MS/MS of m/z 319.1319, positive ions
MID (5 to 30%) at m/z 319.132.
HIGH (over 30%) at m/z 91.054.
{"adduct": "[M+H]+", "formula": "C16H19ClN4O", "fragments": "91.054 C7H7+", "diagnostic_ions": "91.054 = benzyl/tropylium", "groups": "amide; tertiary amine; benzene ring; piperazine; pyrazole; aryl chloride", "smiles": "c1(C(=O)N2CCN(Cc3ccccc3)CC2)c(Cl)cnn1C", "instrument": "Orbitrap ID-X", "collision_energy": "30% (normalized)"}
